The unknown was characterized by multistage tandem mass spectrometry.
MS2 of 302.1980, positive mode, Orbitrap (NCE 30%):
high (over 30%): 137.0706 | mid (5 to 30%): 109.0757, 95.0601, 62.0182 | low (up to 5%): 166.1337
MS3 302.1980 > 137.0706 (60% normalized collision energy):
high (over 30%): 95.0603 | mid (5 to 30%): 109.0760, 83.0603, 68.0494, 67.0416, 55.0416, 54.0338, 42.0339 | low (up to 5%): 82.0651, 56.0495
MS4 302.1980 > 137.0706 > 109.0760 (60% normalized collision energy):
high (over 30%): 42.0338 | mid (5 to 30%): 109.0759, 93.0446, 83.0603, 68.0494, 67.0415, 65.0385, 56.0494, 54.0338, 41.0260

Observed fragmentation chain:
C16H24N5O+ -(C9H15N3)-> C7H9N2O+ -(CO)-> C6H9N2+
adduct: [M+H]+
formula: C16H23N5O
smiles: Cc1cc(C2CCN(C(=O)CCc3ccn(C)n3)CC2)n[nH]1
